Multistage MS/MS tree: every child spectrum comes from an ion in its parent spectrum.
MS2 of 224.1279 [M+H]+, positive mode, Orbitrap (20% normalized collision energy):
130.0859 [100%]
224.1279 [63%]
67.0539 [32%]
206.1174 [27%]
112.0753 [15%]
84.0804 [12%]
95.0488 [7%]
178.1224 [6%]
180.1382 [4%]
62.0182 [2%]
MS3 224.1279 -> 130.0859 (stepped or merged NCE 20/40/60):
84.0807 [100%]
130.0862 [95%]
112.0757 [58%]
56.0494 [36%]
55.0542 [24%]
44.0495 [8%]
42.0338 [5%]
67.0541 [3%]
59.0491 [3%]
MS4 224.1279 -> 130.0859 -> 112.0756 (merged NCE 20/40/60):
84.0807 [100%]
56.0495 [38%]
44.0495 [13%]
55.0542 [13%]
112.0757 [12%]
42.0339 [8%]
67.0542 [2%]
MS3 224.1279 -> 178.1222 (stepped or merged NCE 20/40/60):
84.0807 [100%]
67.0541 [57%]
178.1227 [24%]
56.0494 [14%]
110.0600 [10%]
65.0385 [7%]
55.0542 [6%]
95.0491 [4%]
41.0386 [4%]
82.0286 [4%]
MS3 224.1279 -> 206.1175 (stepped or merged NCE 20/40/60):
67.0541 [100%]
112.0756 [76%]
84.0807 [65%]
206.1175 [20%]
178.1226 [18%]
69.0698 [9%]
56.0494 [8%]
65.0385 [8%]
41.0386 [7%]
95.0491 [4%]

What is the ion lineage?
C12H18NO3+ -(C6H6O)-> C6H12NO2+ -(H2O)-> C6H10NO+
C12H18NO3+ -(CH2O2)-> C11H16NO+
C12H18NO3+ -(H2O)-> C12H16NO2+
FORMULA	C12H17NO3
SMILES	O=C(O)C1CCCN(C(=O)C2CC=CC2)C1
NAME	1-(cyclopent-3-ene-1-carbonyl)piperidine-3-carboxylic acid
